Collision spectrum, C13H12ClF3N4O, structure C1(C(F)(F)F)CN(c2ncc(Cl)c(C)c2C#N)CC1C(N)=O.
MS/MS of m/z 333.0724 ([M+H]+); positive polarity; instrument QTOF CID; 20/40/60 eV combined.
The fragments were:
[151.0070, 157] [180.0337, 141] [228.0336, 116] [248.0399, 157] [268.0458, 110] [298.0361, 273] [C13H8ClF3N3+] [316.0468, 999] [C13H10ClF3N3O+] [333.0739, 507] [C13H13ClF3N4O+]
Collision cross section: 165.8
